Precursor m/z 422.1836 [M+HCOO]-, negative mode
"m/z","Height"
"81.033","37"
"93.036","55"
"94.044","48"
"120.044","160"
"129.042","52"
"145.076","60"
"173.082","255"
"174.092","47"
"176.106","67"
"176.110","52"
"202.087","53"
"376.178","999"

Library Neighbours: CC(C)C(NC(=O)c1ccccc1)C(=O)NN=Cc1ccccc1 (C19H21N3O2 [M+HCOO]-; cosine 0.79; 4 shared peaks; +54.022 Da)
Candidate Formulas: C14H28F4N3O2P (-0.3 ppm), C21H23N5O2 (+0.6 ppm), C10H28FN7O5S (-0.7 ppm), C19H28N3O3P (-3.8 ppm), C18H33ClNO3P (-8.6 ppm); 58 CHNOPSFCl formulas within 10 ppm
Formula: C21H23N5O2
Precursor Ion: C22H24N5O4-
Neutral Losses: CH2O2 (formic acid from the adduct) to 376.178
Smiles: CC1(C)CC(NC(=O)Nc2ccn(Cc3ccncc3)n2)c2ccccc2O1
Instrument: Bruker timsTOF Pro 2
Collision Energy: 20/40/60 eV combined
Ccs: 215.2
